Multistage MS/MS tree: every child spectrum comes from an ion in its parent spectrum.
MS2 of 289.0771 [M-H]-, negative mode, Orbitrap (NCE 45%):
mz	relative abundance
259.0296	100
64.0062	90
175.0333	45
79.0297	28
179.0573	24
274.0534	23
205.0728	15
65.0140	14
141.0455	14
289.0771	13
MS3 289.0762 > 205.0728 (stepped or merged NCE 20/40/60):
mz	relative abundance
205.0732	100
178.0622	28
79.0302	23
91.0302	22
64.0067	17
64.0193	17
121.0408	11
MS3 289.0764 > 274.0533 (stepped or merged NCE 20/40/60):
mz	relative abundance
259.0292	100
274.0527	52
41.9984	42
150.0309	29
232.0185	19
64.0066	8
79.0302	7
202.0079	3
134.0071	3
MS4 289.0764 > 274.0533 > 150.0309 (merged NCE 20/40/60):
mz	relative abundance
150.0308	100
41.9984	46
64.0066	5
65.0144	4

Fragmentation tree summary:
C13H13N4O2S- -(C4H4S)-> C9H9N4O2-
C13H13N4O2S- -(CH3)-> C12H10N4O2S- -(C6H6NS)-> C6H4N3O2-
Q: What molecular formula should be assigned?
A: C13H14N4O2S
Q: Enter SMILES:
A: CC(Nc1c(C#N)c(=O)n(C)c(=O)n1C)c1ccsc1
Q: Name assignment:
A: 1,3-dimethyl-2,4-dioxo-6-{[1-(thiophen-3-yl)ethyl]amino}-1,2,3,4-tetrahydropyrimidine-5-carbonitrile
